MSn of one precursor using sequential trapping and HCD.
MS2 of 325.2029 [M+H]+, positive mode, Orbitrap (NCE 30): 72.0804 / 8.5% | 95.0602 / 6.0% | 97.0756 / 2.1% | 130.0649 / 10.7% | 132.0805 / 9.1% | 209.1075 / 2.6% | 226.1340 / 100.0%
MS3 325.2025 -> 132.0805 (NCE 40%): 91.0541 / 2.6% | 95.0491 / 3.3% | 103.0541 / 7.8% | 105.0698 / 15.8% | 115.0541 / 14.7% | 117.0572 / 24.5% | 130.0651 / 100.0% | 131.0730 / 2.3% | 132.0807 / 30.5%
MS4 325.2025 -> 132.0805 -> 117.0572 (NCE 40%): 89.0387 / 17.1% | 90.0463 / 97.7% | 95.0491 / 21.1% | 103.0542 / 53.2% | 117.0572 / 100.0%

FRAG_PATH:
C19H25N4O+ -(C10H15N3O)-> C9H10N+ -(CH3)-> C8H7N+
{"formula": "C19H24N4O", "smiles": "c1ccc2c(c1)CN(Cc1cc(C)[nH]n1)C(C(=O)N1CCCC1)C2"}
